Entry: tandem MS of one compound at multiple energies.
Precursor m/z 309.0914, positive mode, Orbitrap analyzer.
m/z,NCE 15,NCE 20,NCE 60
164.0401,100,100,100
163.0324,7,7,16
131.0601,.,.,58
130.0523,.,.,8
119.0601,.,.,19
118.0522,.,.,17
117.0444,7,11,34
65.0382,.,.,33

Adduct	[M+H]+
Fragments	164.0401 C8H8N2S+, 163.0324 C8H7N2S+, 131.0601 C8H7N2+, 119.0601 C7H7N2+, 118.0522 C7H6N2+, 117.0444 C7H5N2+
Formula	C15H12N6S
Smiles	n1c(Sc2nnnn2-c2ccccc2)n(C)c2ccccc12
